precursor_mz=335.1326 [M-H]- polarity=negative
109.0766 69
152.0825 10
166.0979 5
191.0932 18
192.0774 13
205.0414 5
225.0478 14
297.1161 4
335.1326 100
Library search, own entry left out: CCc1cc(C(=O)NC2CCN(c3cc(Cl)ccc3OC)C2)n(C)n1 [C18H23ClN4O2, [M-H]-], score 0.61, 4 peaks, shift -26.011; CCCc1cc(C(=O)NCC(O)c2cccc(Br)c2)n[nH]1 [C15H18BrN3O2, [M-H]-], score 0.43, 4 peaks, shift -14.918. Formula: C16H18F2N4O2. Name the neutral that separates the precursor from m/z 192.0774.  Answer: C7H7F2N. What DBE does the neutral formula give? 9. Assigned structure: CCc1nc(N)n(CC(=O)NCc2ccc(F)cc2F)c(=O)c1C. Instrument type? Orbitrap ID-X. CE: NCE 20%.
